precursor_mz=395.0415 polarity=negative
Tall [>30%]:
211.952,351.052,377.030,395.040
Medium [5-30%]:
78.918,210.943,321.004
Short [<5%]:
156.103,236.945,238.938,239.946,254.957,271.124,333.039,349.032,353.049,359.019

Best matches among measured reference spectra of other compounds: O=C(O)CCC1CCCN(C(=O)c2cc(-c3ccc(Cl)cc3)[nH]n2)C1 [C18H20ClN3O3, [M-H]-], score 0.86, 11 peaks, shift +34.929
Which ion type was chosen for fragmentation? [M-H]-
What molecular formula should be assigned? C17H18BrFN2O3
Are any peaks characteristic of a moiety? 78.918 = bromide
What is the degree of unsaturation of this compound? 9
Enter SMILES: Brc1cc(F)c2cc(C(=O)N3CCCC(CCC(=O)O)C3)[nH]c2c1
Which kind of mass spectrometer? Bruker timsTOF Pro 2
Energy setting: 40 eV
Collision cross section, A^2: 182.3
